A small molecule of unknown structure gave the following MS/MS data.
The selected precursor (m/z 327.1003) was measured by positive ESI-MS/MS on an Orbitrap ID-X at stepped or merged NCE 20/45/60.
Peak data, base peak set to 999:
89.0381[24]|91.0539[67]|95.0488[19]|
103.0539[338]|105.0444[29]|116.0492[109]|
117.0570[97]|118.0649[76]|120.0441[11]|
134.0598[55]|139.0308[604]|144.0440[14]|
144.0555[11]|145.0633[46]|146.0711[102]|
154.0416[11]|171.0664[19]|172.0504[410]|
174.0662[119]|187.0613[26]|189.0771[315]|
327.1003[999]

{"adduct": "[M+H]+", "formula": "C17H15ClN4O", "smiles": "CC(NC(=O)c1cn[nH]c1-c1cccnc1)c1ccc(Cl)cc1"}
